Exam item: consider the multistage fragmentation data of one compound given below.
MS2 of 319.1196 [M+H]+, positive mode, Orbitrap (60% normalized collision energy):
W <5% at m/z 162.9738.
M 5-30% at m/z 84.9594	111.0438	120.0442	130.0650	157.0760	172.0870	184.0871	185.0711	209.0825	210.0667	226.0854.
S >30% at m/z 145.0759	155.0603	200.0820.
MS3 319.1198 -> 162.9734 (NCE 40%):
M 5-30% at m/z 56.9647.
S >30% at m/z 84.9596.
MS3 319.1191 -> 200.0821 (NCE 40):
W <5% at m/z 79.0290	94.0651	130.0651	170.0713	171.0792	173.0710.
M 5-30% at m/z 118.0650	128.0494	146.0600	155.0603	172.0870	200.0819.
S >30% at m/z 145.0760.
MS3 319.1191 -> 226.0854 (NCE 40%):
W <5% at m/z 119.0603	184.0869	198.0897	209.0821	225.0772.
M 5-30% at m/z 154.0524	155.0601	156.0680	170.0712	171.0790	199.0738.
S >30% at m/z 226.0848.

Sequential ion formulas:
C18H15N4O2+ -(C7H5NO)-> C11H10N3O+
{"formula": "C18H14N4O2", "smiles": "Oc1cccc(Oc2ncnc3[nH]c(-c4cccc(N)c4)cc23)c1"}
